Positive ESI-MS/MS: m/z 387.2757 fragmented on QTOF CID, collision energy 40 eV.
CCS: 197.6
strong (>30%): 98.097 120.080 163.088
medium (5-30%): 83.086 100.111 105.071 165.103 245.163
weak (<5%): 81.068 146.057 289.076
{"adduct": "[M+H]+", "neutral_mass": "386.2682", "precursor_ion": "C22H35N4O2+", "fragments": "165.103 C9H13N2O+; 163.088 C9H11N2O+; 120.080 C8H10N+; 100.111 C6H14N+; 98.097 C6H12N+", "formula": "C22H34N4O2", "rdbe": "8", "groups": "urea; benzene ring", "smiles": "C1CCCCC1NC(=O)NCc1cccc(CNC(=O)NC2CCCCC2)c1", "name": "1-cyclohexyl-3-[(3-{[(cyclohexylcarbamoyl)amino]methyl}phenyl)methyl]urea"}
